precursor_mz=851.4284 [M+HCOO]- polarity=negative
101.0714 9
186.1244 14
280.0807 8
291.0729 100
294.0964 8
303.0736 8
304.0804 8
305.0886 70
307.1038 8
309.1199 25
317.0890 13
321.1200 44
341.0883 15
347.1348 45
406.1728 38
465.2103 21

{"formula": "C42H56F2N8O6", "name": "Birinapant", "smiles": "CCC(NC(=O)C(C)NC)C(=O)N1CC(O)CC1Cc1c(-c2[nH]c3cc(F)ccc3c2CC2CC(O)CN2C(=O)C(CC)NC(=O)C(C)NC)[nH]c2cc(F)ccc12", "instrument": "Orbitrap ID-X", "collision_energy": "60% (normalized)"}
